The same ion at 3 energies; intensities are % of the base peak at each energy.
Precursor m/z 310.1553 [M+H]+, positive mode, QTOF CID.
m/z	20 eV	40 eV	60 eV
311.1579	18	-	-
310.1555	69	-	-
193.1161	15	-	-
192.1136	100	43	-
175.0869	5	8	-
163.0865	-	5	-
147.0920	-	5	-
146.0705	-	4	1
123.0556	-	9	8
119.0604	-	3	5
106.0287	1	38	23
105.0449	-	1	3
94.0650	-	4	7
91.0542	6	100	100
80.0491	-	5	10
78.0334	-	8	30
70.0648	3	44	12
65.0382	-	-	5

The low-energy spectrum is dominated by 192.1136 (C10H14N3O+), the high-energy spectrum by 91.0542 (C7H7+).
fragments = 192.1136 C10H14N3O+, 106.0287 C6H4NO+, 91.0542 C7H7+, 80.0491 C5H6N+, 78.0334 C5H4N+, 70.0648 C4H8N+
formula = C18H19N3O2
smiles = O=C(NC1CCN(C(=O)Cc2ccccc2)C1)c1ccncc1
